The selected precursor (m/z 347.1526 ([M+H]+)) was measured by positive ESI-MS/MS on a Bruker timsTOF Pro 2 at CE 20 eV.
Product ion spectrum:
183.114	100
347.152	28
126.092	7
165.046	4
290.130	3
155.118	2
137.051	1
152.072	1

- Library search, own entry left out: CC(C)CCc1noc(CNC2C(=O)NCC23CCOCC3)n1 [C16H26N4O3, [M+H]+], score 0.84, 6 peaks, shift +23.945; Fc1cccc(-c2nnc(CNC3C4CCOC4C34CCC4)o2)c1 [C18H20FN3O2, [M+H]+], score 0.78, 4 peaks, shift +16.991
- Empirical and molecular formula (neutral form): C17H19FN4O3
- Key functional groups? lactam, secondary amine, benzene ring, aryl fluoride
- Annotation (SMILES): O=C1NCC2(CCOCC2)C1NCc1nc(-c2ccccc2F)no1
